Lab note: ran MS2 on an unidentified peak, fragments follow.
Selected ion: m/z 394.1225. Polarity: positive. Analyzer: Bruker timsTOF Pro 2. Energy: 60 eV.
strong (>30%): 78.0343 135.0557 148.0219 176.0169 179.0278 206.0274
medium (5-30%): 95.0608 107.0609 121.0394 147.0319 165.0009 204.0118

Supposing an [M+H]+ ion, M works out to 394.1225 - 1.0073 = 393.1152 Da.
Mass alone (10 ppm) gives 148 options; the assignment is C21H19N3O3S, error +1.3 ppm, RDBE 14.
With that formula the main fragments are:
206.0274 C10H8NO2S+, loss of C11H12N2O
204.0118 C10H6NO2S+, loss of C11H14N2O
176.0169 C9H6NOS+, loss of C12H14N2O2
148.0219 C8H6NS+, loss of C13H14N2O3
135.0557 C7H7N2O+, loss of C14H13NO2S
121.0394 C6H5N2O+, loss of C15H15NO2S
78.0343 C5H4N+, loss of C16H16N2O3S
Conclusion: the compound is O=C(c1cnc(-c2ccc3c(c2)OCO3)s1)N(c1ccccn1)C1CCCC1, formula C21H19N3O3S.
